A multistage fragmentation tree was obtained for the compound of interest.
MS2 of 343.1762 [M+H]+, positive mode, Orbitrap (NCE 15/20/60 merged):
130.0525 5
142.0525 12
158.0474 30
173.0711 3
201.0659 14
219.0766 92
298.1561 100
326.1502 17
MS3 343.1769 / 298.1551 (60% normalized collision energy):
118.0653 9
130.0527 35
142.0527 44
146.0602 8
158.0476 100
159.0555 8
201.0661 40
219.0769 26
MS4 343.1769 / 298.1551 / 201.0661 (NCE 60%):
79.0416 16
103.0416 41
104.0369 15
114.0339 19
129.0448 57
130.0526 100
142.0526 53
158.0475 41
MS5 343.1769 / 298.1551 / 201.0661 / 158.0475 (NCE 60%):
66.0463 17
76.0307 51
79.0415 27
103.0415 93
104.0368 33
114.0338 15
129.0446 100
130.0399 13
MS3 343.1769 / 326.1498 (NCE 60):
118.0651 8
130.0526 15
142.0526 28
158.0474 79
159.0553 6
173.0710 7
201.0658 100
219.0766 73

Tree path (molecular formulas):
C18H23N4O3+, minus CH3NO gives C17H20N3O2+, minus C6H11N gives C11H9N2O2+, minus C2H3O gives C9H6N2O+
C18H23N4O3+, minus H3N gives C18H20N3O3+
Formula: C18H22N4O3
Smiles: COc1ccc(-n2ccc(C(=O)NC3(C(N)=O)CCCCC3)n2)cc1
